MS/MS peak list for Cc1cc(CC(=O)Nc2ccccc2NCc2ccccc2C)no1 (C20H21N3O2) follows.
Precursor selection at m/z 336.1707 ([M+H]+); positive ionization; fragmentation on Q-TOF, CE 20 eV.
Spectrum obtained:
105.0705	84.1
124.0398	10.6
213.1392	48.1
226.0983	3.8
228.1025	4.1
318.1610	100.0
336.1715	9.8
